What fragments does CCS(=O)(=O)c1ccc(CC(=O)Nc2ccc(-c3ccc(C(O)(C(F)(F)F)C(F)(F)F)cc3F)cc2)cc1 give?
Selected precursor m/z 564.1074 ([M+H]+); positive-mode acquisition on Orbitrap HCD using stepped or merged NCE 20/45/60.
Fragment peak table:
Mid, 5-30%	354.0717
High, 30-100%	139.0210 [C7H7OS+], 187.0788, 107.0488, 91.0539 [C7H7+], 123.0239
